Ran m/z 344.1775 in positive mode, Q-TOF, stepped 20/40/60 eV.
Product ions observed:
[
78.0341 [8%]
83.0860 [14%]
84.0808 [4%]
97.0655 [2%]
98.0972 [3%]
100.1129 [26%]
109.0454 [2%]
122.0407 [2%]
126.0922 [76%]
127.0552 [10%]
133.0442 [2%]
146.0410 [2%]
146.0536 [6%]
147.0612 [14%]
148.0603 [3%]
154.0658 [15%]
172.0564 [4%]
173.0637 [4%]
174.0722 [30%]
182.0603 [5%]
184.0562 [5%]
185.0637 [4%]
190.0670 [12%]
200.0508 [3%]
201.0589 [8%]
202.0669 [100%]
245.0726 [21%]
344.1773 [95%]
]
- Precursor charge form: [M+H]+
- Exact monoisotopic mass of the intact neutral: 343.1696
- Formula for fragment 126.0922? C7H12NO+
- Elemental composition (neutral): C19H22FN3O2
- What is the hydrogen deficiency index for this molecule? 10
- What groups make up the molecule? urea; benzene ring; pyridine; piperidine; aryl fluoride
- SMILES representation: CC1CCN(C(=O)NCc2cccnc2Oc2cccc(F)c2)CC1
